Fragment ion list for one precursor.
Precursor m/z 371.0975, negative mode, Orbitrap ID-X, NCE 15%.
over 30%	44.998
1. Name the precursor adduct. [M+HCOO]-
2. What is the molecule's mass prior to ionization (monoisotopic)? 326.0991
3. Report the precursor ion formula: C15H14F3N4O4-
4. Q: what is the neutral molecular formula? C14H13F3N4O2
5. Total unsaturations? 9
6. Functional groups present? amide, benzene ring, trifluoromethyl
7. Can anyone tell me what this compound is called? 3-METHYL-7-[4-(TRIFLUOROMETHOXY)BENZOYL]-5H,6H,7H,8H-[1,2,4]TRIAZOLO[4,3-A]PYRAZINE
8. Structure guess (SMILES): Cc1nnc2n1CCN(C(=O)c1ccc(OC(F)(F)F)cc1)C2
